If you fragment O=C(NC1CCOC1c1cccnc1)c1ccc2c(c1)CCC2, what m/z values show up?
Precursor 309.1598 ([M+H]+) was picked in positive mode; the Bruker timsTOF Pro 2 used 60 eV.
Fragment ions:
mz,intensity
79.042,14
80.050,25
91.054,51
103.054,16
115.055,100
117.070,91
130.066,16
131.049,23
145.065,54
148.076,31
